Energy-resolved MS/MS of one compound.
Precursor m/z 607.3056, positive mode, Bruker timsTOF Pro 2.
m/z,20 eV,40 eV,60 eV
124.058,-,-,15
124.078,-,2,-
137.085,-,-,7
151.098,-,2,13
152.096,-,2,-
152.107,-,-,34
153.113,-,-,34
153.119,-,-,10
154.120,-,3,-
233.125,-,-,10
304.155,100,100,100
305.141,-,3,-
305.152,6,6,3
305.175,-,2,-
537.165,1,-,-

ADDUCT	[2M+H]+
FORMULA	C15H18FN5O
SMILES	CCc1nnc2n1CCN(C(C(N)=O)c1ccc(F)cc1)C2
